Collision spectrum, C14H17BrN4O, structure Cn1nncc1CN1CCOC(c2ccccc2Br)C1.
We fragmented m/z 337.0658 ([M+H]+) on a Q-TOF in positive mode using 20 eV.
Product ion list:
224.008 / 7%; 254.018 / 100%; 268.035 / 3%; 309.060 / 12%; 337.067 / 56%
